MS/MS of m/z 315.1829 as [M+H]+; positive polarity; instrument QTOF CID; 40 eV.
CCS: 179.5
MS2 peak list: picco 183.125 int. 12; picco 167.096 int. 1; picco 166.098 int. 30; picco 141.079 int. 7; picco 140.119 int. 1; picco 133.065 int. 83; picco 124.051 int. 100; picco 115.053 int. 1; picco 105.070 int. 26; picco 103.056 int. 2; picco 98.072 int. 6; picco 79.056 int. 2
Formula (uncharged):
C17H22N4O2
Deduced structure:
Cc1cc(NC(=O)NC2CCc3c(O)cccc32)nn1C(C)C
